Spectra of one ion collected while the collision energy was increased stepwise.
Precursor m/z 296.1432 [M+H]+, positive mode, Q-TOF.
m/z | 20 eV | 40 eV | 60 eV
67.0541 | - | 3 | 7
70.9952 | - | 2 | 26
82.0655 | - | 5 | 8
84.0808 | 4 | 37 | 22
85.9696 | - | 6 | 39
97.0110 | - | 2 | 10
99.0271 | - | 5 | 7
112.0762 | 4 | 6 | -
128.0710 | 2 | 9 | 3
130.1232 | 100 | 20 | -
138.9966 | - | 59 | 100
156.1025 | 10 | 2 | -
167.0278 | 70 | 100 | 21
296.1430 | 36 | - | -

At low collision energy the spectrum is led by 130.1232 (C7H16NO+); at high energy, 138.9966 (C5H3N2OS+) takes over.
Fragments	167.0278 C7H7N2OS+, 138.9966 C5H3N2OS+, 130.1232 C7H16NO+, 84.0808 C5H10N+
Formula	C14H21N3O2S
Smiles	CCOCC1CCN(C(=O)Nc2nc(C3CC3)cs2)C1
